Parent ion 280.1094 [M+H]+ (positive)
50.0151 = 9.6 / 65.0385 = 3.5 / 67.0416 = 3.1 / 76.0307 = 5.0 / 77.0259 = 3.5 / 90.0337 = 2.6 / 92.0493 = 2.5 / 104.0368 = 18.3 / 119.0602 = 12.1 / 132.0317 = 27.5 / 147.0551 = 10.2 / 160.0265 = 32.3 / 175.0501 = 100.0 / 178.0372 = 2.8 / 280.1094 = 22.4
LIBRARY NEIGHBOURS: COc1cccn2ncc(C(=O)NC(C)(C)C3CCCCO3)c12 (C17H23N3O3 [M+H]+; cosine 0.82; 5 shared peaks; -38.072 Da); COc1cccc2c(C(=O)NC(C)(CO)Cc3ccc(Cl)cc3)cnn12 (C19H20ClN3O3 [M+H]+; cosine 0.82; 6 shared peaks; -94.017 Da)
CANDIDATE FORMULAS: C13H14FN3O3 (+0.7 ppm), C11H16F3N3S (+1.5 ppm), C15H18ClNO2 (-1.7 ppm); 14 CHNOPSFCl formulas within 5 ppm
FORMULA: C13H14FN3O3
GROUPS: amide; alcohol; methoxy; pyridine; pyrazole
SMILES: COc1cccc2c(C(=O)N3CC(F)(CO)C3)cnn12
NAME: (3-fluoro-1-{7-methoxypyrazolo[1,5-a]pyridine-3-carbonyl}azetidin-3-yl)methanol
INSTRUMENT: Orbitrap ID-X, MSn scans merged into one pseudo-MS2
COLLISION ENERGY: NCE 20/30/40/60 merged
